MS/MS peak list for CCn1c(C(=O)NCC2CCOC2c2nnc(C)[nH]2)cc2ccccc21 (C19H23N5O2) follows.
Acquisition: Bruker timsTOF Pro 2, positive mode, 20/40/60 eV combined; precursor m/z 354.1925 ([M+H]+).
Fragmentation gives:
intense, over 30%: 354.1932; 209.1041; 172.0764; 154.0657
moderate, 5 to 30%: 166.0981; 154.0982; 144.0814; 143.0735; 136.0876
faint, up to 5%: 127.0546; 117.0704; 115.0547; 91.0546
CCS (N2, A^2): 187.7
